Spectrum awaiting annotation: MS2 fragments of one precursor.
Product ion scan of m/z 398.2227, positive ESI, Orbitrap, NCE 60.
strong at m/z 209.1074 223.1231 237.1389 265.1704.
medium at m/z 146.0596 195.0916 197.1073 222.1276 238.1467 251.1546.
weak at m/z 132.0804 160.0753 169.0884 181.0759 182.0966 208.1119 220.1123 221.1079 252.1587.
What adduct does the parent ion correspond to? [M+H]+. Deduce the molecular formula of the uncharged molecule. C26H27N3O. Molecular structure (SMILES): c1cncc(-c2ccc3c(c2)C(C)(C)CCN3CCOc2ccc3[nH]ccc3c2)c1. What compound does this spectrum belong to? STAT5-IN-2.
